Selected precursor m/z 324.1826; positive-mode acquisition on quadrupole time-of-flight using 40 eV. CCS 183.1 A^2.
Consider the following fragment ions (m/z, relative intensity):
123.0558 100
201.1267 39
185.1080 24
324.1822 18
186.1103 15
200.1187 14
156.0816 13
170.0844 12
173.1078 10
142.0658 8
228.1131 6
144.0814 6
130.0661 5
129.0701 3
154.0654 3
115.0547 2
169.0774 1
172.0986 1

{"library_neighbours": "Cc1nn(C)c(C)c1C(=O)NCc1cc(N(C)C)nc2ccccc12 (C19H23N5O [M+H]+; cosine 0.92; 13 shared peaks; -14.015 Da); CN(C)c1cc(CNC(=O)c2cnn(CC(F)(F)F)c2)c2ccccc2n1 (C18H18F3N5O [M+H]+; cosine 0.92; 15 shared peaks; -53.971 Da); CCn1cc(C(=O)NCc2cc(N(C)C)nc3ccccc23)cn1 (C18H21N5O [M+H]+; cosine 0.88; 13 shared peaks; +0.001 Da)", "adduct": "[M+H]+", "candidate_formulas": "C15H30FNOS2 (+0.1 ppm), C10H23ClFN9 (+1.3 ppm), C18H21N5O (+2.2 ppm), C12H23F2N5O3 (-4.9 ppm), C15H31ClNO2P (-8.6 ppm); 22 CHNOPSFCl formulas within 10 ppm", "formula": "C18H21N5O", "precursor_ion": "C18H22N5O+", "smiles": "N(C)(C)c1cc(CNC(=O)c2cn(C)nc2C)c2ccccc2n1", "name": "N-{[2-(dimethylamino)quinolin-4-yl]methyl}-1,3-dimethyl-1H-pyrazole-4-carboxamide"}
